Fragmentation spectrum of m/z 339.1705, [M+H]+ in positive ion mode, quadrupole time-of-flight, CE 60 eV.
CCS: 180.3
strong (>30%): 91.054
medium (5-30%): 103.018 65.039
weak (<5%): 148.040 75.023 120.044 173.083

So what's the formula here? C20H22N2O3. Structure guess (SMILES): NC(=O)c1ccc(C(=O)N2CCC(COCc3ccccc3)C2)cc1. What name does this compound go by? 4-{3-[(benzyloxy)methyl]pyrrolidine-1-carbonyl}benzamide.
